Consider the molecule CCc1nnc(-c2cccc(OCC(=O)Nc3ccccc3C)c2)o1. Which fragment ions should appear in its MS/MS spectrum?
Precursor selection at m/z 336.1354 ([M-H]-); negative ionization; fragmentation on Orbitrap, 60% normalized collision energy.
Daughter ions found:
107.050 ... 5; 118.029 ... 100
189.066 ... 24; 207.092 ... 14
